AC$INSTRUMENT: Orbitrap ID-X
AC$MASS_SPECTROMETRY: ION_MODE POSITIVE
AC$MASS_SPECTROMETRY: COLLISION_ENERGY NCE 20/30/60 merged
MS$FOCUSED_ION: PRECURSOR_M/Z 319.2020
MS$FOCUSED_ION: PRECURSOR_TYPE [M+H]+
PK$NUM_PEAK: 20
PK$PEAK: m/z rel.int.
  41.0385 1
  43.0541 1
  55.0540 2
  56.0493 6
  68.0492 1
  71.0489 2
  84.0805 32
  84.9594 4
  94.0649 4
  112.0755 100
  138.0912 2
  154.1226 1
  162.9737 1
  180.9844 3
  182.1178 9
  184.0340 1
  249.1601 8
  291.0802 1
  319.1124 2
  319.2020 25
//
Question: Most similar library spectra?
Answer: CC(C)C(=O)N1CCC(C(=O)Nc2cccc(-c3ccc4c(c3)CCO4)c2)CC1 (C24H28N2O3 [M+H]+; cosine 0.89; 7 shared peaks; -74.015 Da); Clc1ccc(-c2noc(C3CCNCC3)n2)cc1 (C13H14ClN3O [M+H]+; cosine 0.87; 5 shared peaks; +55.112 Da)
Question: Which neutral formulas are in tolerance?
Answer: C18H26N2O3 (+1.2 ppm), C15H27FN2O4 (-2.4 ppm), C16H31O4P (-4.0 ppm), C12H27N6O2P (+4.4 ppm), C17H31ClO3 (-4.6 ppm); 9 CHNOPSFCl formulas within 5 ppm
Question: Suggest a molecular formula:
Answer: C18H26N2O3
Question: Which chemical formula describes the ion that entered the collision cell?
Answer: C18H27N2O3+
Question: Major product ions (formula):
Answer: 249.1601 C14H21N2O2+, 182.1178 C10H16NO2+, 112.0755 C6H10NO+, 84.0805 C5H10N+, 56.0493 C3H6N+
Question: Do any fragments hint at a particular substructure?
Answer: 84.0805 = tetrahydropyridinium (piperidine type)
Question: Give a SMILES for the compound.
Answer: CCCC(=O)N1CCC(C(=O)Nc2ccc(OCC)cc2)CC1
